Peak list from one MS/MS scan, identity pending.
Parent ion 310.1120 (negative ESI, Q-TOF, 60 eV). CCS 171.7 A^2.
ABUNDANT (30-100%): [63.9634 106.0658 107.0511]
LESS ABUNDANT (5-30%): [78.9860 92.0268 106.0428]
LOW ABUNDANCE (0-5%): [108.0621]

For [M-H]- the neutral molecule weighs 310.1120 + 1.0073 = 311.1193.
35 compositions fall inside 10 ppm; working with C15H21NO4S (+0.5 ppm; RDBE 6).
MS2 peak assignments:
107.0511 C7H7O-, loss of C8H13NO3S
106.0658 C7H8N-, loss of C8H12O4S
106.0428 C7H6O-, loss of C8H14NO3S
92.0268 C6H4O-, loss of C9H16NO3S
78.9860 CH3O2S-, loss of C14H17NO2
63.9634 O2S-, loss of C15H20NO2
Substructures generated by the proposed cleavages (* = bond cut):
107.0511 *Oc1cccc(C)c1
106.0428 *Oc1cccc(C)c1
92.0268 *Oc1cccc(*)c1
It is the C15H21NO4S compound drawn as Cc1cccc(OC(C)C(=O)NC2(C)CCS(=O)(=O)C2)c1.
